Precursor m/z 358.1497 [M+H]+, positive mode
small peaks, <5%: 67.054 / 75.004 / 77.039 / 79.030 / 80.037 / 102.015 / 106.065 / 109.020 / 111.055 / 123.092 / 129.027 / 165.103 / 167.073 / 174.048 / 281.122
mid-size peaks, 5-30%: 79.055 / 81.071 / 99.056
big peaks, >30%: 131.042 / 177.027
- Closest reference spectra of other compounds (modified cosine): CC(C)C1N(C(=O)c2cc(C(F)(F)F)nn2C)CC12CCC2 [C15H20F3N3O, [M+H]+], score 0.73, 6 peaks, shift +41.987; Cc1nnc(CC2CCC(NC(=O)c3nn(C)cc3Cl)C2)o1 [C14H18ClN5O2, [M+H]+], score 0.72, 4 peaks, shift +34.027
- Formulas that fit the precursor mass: C15H18F3N5O2 (+3.3 ppm), C9H21ClFN9O3 (-4.4 ppm), C12H22F3N5O2S (-6.2 ppm), C16H24ClN3O4 (-8.7 ppm); 63 CHNOPSFCl formulas within 10 ppm
- Chemical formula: C15H18F3N5O2
- SMILES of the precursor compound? c1(C)nnc(CC2CCC(NC(=O)c3cc(C(F)(F)F)nn3C)C2)o1
- MS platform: Bruker timsTOF Pro 2
- Which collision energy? 60 eV
- Collision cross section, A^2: 183.3
